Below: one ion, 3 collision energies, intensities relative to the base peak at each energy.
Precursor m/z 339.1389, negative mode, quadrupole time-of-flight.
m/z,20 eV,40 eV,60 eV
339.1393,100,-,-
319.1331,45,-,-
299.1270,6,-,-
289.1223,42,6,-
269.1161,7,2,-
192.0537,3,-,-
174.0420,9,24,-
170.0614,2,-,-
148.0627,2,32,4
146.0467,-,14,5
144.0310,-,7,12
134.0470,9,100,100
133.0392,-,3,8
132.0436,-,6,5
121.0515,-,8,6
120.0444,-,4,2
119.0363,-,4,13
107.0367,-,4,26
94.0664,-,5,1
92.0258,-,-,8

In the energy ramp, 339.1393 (C14H17F2N6O2-) starts as the base peak and 134.0470 (C5H4N5-) ends as it.
1. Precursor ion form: [M-H]-
2. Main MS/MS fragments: 319.1331 C14H16FN6O2-, 289.1223 C13H14FN6O-, 174.0420 C7H4N5O-, 148.0627 C6H6N5-, 146.0467 C6H4N5-, 144.0310 C6H2N5-, 134.0470 C5H4N5-, 119.0363 C5H3N4-
3. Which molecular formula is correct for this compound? C14H18F2N6O2
4. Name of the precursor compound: 2-(6-amino-9H-purin-9-yl)-N-[1-(3,3-difluorocyclobutyl)-3-hydroxypropyl]acetamide
5. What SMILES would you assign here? Nc1ncnc2c1ncn2CC(=O)NC(CCO)C1CC(F)(F)C1
